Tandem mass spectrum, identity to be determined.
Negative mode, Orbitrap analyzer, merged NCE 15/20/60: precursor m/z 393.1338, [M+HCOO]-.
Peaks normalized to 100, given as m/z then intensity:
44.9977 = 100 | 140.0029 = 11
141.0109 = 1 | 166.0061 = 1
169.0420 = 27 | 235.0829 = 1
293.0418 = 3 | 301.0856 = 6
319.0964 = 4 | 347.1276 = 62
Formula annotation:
C17H21ClN4O2
Give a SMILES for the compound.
CCOc1c(Cl)cccc1CC(=O)NC1CCc2nnn(C)c2C1
